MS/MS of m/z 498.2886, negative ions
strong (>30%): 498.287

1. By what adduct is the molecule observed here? [M-H]-
2. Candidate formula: C26H45NO6S
3. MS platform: Orbitrap ID-X
4. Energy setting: 20% (normalized)
